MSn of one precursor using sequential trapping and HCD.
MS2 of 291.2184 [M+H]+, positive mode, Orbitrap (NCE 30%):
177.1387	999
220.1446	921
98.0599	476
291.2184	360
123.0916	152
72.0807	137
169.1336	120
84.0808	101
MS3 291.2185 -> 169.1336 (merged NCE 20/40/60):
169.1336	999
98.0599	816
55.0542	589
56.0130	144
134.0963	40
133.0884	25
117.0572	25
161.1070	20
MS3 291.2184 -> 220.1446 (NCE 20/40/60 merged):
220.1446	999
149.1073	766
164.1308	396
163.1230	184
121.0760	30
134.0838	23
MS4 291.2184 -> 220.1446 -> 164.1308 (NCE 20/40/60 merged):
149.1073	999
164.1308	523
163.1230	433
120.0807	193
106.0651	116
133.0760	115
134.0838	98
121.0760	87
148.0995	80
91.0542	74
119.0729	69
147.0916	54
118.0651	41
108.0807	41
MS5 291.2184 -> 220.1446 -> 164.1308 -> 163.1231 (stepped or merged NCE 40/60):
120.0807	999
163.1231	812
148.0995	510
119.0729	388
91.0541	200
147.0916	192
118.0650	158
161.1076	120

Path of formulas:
C16H27N4O+ -(C7H10N2)-> C9H17N2O+
C16H27N4O+ -(C4H9N)-> C12H18N3O+ -(C2H2NO)-> C10H16N2+ -(H)-> C10H15N2+
Question: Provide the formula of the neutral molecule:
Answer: C16H26N4O
Question: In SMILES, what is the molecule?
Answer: CN(C)c1ccc(C(C)(C)CNC(=O)N2CCCC2)cn1
